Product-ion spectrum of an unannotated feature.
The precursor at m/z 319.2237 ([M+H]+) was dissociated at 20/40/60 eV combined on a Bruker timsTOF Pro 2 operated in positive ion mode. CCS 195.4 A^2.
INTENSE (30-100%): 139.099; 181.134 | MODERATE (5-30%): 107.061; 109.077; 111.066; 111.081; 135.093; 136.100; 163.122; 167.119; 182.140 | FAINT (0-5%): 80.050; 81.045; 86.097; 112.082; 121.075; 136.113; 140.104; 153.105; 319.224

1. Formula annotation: C16H26N6O
2. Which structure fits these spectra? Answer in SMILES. CCn1cc(C2OCCCC2CNCc2cnnn2CC)cn1
